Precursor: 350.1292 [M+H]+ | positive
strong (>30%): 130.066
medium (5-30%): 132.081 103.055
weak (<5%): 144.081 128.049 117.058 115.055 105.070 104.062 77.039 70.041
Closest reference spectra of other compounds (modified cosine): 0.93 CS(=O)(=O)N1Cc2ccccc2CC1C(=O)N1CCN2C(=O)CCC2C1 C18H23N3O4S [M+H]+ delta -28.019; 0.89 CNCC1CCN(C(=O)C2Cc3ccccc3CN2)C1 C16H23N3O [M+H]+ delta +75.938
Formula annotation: C15H19N5O3S
PRECURSOR_FORMULA: C15H20N5O3S+
Formula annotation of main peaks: 132.081 C9H10N+, 130.066 C9H8N+, 117.058 C8H7N+, 115.055 C9H7+, 105.070 C8H9+, 104.062 C8H8+, 103.055 C8H7+, 77.039 C6H5+
Which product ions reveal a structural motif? 77.039 = phenyl
Groups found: amide; sulfonamide; benzene ring
Molecular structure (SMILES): CN(Cc1nnc[nH]1)C(=O)C1Cc2ccccc2CN1S(C)(=O)=O
Common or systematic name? 2-methanesulfonyl-N-methyl-N-[(4H-1,2,4-triazol-3-yl)methyl]-1,2,3,4-tetrahydroisoquinoline-3-carboxamide
Which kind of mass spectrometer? Bruker timsTOF Pro 2
Collision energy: 60 eV
Collision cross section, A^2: 178.2
